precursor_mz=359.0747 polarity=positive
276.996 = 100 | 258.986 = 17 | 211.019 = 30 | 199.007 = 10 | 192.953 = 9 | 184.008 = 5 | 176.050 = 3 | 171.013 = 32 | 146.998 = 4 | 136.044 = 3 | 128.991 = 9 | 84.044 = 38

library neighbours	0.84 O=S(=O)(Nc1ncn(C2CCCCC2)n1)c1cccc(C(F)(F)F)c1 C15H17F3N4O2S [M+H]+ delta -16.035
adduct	[M+H]+
neutral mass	358.0667
candidate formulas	C17H17F3OS2 (+0.4 ppm), C14H16ClFN4O2S (+2.2 ppm), C10H6F4N10O (+3.4 ppm), C12H12F2N6O3S (+4.1 ppm), C10H18ClF3O8 (+8.9 ppm); 141 CHNOPSFCl formulas within 10 ppm
formula	C14H16ClFN4O2S
groups	sulfonamide; benzene ring; aryl fluoride; aryl chloride
smiles	O=S(=O)(Nc1ncn(C2CCCCC2)n1)c1cc(F)cc(Cl)c1
name	3-chloro-N-(1-cyclohexyl-1H-1,2,4-triazol-3-yl)-5-fluorobenzene-1-sulfonamide
instrument	Bruker timsTOF Pro 2
collision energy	40 eV
ccs	184.2
